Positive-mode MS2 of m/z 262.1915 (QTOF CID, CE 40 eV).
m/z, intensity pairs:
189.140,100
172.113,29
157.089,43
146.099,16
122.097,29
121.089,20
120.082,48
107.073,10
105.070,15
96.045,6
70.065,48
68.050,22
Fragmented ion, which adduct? [M+H]+. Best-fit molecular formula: C15H23N3O. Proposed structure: Cc1cc(CN(C)C)cc(NC(=O)C2CCCN2)c1.
